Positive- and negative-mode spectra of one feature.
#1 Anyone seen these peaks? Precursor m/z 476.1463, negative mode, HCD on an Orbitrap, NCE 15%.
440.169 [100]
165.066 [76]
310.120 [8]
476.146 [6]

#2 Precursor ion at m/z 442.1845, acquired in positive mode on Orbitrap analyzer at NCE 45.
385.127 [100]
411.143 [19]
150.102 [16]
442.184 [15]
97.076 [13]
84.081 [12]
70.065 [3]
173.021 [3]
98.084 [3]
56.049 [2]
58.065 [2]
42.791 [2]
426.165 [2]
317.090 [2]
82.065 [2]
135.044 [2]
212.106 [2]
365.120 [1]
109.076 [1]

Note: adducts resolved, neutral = 441.1769 from 476.1463 as [M+Cl]-, 441.1772 from 442.1845 as [M+H]+.
1. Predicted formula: C23H22F3N5O
2. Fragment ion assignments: from the [M+Cl]- precursor, 440.169 C23H21F3N5O-
3. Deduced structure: CN1CCN(c2ccc(-c3cccc(NC(=O)c4ccc(C(F)(F)F)cc4)c3)nn2)CC1
